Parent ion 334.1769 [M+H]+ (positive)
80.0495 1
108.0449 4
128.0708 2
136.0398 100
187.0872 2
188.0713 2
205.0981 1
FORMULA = C17H23N3O4
PRECURSOR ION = C17H24N3O4+
FRAGMENTS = 136.0398 C7H6NO2+, 108.0449 C6H6NO+
SMILES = Cc1ccc(C(=O)NC2CC(N(CC(=O)O)CC3CC3)C2)c(=O)[nH]1
INSTRUMENT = Bruker timsTOF Pro 2
COLLISION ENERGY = 40 eV
CCS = 186.3
